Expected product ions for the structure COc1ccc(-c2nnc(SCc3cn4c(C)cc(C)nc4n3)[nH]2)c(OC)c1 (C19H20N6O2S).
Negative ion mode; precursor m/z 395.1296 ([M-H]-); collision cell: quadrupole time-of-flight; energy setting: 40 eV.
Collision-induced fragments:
235.0426	100
236.0489	79
148.0399	74
221.0258	42
163.0087	8
192.0143	7
133.0157	5
190.0432	3
177.9964	3
Collision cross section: 198.1
